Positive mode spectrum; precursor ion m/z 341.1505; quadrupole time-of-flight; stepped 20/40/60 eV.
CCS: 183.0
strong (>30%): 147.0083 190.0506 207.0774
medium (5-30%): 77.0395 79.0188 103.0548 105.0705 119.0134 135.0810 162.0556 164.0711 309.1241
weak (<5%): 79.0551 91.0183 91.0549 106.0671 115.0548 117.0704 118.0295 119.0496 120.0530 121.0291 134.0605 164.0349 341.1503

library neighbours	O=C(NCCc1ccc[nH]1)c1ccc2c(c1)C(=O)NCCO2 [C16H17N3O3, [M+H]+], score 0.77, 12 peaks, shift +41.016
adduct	[M+H]+
candidate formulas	C19H20N2O4 (+2.7 ppm), C9H18F2N8O4 (+3.9 ppm), C16H24ClF3O2 (+4.5 ppm), C19H20F4O (-5.3 ppm); 63 CHNOPSFCl formulas within 10 ppm
formula	C19H20N2O4
rdbe	11
smiles	COCC(NC(=O)c1ccc2c(c1)C(=O)NCCO2)c1ccccc1
name	N-(2-methoxy-1-phenylethyl)-5-oxo-2,3,4,5-tetrahydro-1,4-benzoxazepine-7-carboxamide
